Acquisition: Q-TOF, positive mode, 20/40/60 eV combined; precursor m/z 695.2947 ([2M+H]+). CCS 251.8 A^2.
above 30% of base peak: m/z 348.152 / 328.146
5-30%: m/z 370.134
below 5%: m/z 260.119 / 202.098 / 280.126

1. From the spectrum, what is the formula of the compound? C18H19F2N3O2
2. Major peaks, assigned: 328.146 C18H19FN3O2+; 260.119 C14H15FN3O+
3. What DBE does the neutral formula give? 10
4. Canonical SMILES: O=C(CC1CCCC1(F)F)Nc1cccc(-c2noc(C3CC3)n2)c1
5. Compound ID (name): N-[3-(5-cyclopropyl-1,2,4-oxadiazol-3-yl)phenyl]-2-(2,2-difluorocyclopentyl)acetamide
